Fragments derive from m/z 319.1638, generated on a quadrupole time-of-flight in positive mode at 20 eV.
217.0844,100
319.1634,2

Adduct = [M+H]+
Neutral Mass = 318.1555
Formula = C15H21F3N2O2
Precursor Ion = C15H22F3N2O2+
Fragments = 217.0844 C11H12F3O+
Smiles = Cc1cc(CN(C)C(C)C(N)=O)cc(C)c1OCC(F)(F)F
